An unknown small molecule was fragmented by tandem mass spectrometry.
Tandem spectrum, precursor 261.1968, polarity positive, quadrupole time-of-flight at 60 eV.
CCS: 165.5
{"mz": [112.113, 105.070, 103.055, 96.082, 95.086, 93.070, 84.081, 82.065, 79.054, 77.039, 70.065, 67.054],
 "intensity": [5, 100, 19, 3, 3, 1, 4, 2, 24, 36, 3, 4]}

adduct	[M+H]+
neutral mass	260.1889
precursor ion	C16H25N2O+
diagnostic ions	84.081 = tetrahydropyridinium (piperidine type); 77.039 = phenyl
formula	C16H24N2O
rdbe	6
groups	amide; secondary amine; benzene ring; piperidine
smiles	Cc1cccc(CC(=O)NCC2NCCCC2C)c1
